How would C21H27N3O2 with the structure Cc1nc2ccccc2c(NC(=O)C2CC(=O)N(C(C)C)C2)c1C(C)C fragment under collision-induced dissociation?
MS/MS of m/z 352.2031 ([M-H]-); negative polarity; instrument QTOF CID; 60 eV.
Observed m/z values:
> 30 %: [199.1244 [C13H15N2-]]
5–30 %: [98.0252 [C4H4NO2-], 157.0768 [C10H9N2-], 181.0764 [C12H9N2-], 183.0914 [C12H11N2-], 195.0891, 196.0644 [C12H8N2O-], 197.1094 [C13H13N2-], 209.0712 [C13H9N2O-], 221.1079 [C15H13N2-]]
≤ 5 %: [112.0778 [C6H10NO-], 170.0834 [C11H10N2-], 185.1110, 211.0866 [C13H11N2O-], 233.1102 [C16H13N2-]]
CCS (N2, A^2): 191.8
